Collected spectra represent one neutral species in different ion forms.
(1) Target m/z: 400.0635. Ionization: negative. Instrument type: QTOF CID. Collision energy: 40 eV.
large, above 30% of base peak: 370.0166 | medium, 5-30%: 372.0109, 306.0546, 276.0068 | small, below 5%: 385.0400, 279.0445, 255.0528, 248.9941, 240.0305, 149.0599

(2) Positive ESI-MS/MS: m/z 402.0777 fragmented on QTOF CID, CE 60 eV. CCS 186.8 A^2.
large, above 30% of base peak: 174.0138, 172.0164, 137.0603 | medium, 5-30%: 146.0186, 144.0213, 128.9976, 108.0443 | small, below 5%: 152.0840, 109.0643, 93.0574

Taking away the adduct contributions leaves 401.0708 from 400.0635 as [M-H]-, 401.0704 from 402.0777 as [M+H]+.
FORMULA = C17H20ClNO6S
FRAGMENTS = from the [M+H]+ precursor, 172.0164 C7H7ClNO2+, 144.0213 C6H7ClNO+, 137.0603 C8H9O2+, 109.0643 C7H9O+
SMILES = COc1cc(NS(=O)(=O)c2cc(OC)c(C)cc2OC)c(OC)cc1Cl
